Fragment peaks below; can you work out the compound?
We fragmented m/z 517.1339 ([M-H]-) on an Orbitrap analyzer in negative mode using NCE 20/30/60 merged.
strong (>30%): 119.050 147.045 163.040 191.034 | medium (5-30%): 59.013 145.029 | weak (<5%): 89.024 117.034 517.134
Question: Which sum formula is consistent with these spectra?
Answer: C25H26O12
Question: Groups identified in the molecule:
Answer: ester; lactone; phenol; alcohol; glycoside; benzene ring
Question: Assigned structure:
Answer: O=C(C=Cc1ccc(O)cc1)OCC1=CC2OC(=O)C3=COC(OC4OC(CO)C(O)C(O)C4O)C1C32
Question: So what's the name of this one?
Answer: 10-O-Coumaroyl-10-O-deacetylasperuloside
